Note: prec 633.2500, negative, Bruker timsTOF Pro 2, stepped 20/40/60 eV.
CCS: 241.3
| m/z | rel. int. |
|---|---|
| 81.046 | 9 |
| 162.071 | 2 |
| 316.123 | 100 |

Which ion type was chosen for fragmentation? [2M-H]-
Give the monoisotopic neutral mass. 317.1288
Which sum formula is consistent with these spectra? C15H16FN5O2
Structure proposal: O=C(O)C1Cc2cc(F)ccc2N(Cc2nnnn2C2CC2)C1
